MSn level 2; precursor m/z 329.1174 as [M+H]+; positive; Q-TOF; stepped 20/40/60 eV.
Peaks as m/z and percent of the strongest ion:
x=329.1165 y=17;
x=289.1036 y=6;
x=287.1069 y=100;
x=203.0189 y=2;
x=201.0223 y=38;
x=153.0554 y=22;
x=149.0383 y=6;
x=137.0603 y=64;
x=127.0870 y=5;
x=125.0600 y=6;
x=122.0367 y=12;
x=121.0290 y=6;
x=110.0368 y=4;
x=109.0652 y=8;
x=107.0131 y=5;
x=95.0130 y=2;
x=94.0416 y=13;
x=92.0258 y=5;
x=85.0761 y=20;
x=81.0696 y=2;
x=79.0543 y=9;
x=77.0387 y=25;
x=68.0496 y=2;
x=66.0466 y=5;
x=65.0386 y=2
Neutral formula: C14H20N2O5S. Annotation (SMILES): c1(OC)cc(S(=O)(=O)N2CCN(C(C)=O)CC2)ccc1OC.
